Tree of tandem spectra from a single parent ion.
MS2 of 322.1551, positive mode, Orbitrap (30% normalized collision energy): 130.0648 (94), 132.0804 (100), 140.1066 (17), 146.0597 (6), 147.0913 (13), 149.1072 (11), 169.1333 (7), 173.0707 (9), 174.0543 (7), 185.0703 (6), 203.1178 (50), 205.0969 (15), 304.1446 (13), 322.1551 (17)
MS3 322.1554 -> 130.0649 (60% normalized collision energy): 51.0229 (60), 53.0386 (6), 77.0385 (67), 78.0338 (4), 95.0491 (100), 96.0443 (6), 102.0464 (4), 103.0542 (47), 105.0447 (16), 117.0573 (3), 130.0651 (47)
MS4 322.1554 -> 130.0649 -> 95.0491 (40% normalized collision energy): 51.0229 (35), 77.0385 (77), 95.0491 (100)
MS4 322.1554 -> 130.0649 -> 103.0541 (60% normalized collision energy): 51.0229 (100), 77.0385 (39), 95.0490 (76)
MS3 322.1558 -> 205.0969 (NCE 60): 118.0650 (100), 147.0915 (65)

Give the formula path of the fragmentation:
C19H20N3O2+ -(C10H12N2O2)-> C9H8N+ -(CHN)-> C8H7+
C19H20N3O2+ -(C8H7N)-> C11H13N2O2+
1. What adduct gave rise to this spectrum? [M+H]+
2. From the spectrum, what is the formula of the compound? C19H19N3O2
3. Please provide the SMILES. O=C(C1CC(c2ccccc2)=NO1)N1CCCC1c1cccnc1
